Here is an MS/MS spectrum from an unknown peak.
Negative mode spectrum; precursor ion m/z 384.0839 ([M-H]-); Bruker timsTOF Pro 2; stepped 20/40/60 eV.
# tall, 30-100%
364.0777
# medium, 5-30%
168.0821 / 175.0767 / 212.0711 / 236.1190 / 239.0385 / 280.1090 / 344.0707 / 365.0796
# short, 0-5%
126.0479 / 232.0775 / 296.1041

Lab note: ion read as [M-H]-, so M = 384.0839 + 1.0073 = 385.0912 Da.
Formula: C16H17F2N3O4S, +1.0 ppm, RDBE 9 (one of 150 candidates at 10 ppm).
Taking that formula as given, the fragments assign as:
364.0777 C16H15FN3O4S-, loss of hydrogen fluoride (FH)
344.0707 C16H14N3O4S-, loss of F2H2
239.0385 C11H11O4S-, loss of C5H5F2N3
175.0767 C11H11O2-, loss of C5H5F2N3O2S
Output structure Cc1[nH]nc(C(F)F)c1NS(=O)(=O)c1cc(C(=O)O)cc2c1CCCC2, formula C16H17F2N3O4S.
